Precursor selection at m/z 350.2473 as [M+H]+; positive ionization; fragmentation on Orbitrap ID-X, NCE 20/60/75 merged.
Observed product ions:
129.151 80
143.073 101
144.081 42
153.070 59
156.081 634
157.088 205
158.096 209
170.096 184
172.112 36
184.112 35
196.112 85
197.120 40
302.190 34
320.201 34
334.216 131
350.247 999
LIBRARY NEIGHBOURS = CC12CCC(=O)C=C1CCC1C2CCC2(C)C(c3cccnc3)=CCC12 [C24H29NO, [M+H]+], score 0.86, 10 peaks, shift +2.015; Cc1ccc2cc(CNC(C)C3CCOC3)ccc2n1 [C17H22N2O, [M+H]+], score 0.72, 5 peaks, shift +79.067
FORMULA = C24H31NO
PRECURSOR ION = C24H32NO+
FRAGMENTS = 334.216 C23H28NO+, 170.096 C12H12N+, 158.096 C11H12N+, 157.088 C11H11N+, 156.081 C11H10N+
CLASS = Androstane steroids
NAME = Abiraterone
SMILES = CC12CCC(O)CC1=CCC1C2CCC2(C)C(c3cccnc3)=CCC12
